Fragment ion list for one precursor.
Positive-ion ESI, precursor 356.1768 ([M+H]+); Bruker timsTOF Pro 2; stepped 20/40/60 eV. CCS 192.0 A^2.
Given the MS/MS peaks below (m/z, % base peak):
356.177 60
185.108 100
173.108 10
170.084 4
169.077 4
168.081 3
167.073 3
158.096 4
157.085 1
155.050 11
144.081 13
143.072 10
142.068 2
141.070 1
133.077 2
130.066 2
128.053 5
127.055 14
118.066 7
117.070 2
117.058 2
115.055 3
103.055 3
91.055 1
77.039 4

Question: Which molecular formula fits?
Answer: C23H21N3O
Question: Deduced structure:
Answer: Cc1nn(-c2ccccc2)c(C)c1CNC(=O)c1cccc2ccccc12
